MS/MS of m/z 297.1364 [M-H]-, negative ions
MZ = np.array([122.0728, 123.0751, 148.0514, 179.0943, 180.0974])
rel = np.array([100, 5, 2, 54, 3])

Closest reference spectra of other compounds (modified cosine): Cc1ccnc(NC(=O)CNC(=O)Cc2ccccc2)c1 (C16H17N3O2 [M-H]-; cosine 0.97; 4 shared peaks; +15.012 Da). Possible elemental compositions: C10H24Cl2N6 (-0.9 ppm), C16H18N4O2 (+2.3 ppm), C11H24FN2O4P (-7.0 ppm), C9H15FN10O (+7.5 ppm); 29 CHNOPSFCl formulas within 10 ppm. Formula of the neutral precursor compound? C16H18N4O2. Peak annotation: 179.0943 C8H11N4O-; 122.0728 C6H8N3-. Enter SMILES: C1(c2cc(NC(=O)CNC(=O)Cc3ccccc3)[nH]n2)CC1. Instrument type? Bruker timsTOF Pro 2. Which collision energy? 40 eV. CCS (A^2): 180.5.
